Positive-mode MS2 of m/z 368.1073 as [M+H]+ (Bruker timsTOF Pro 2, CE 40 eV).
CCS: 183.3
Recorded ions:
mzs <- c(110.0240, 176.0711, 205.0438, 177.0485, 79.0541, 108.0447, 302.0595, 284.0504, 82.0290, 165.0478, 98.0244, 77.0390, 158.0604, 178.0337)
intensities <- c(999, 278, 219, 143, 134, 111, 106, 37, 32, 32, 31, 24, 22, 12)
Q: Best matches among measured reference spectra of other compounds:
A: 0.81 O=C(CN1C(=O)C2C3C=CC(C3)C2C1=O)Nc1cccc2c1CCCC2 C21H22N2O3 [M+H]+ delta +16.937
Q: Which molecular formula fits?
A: C19H17N3O3S
Q: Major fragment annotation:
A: 205.0438 C10H9N2OS+; 177.0485 C9H9N2S+; 176.0711 C10H10NO2+; 110.0240 C5H4NO2+; 79.0541 C6H7+
Q: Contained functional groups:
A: amide; imide; nitrile; thiophene
Q: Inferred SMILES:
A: N#Cc1c(NC(=O)CN2C(=O)C3C4C=CC(C4)C3C2=O)sc2c1CCC2
Q: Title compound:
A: N-{3-cyano-4H,5H,6H-cyclopenta[b]thiophen-2-yl}-2-{3,5-dioxo-4-azatricyclo[5.2.1.0,2,6]dec-8-en-4-yl}acetamide
